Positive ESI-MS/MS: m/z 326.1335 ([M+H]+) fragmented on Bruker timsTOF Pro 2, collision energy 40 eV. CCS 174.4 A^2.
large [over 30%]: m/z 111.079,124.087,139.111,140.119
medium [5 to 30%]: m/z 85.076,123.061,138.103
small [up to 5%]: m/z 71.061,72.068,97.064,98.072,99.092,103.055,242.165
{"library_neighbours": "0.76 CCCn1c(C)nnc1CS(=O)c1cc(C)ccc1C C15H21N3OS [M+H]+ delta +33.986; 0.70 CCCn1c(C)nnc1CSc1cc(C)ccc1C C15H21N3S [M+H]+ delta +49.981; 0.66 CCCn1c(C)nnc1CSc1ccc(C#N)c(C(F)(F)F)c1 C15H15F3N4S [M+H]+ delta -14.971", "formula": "C15H20FN3O2S", "precursor_ion": "C15H21FN3O2S+", "smiles": "O=S(=O)(Cc1nnc(C(C)C)n1C)C(C)c1ccc(F)cc1", "name": "3-{[1-(4-fluorophenyl)ethanesulfonyl]methyl}-4-methyl-5-(propan-2-yl)-4H-1,2,4-triazole"}
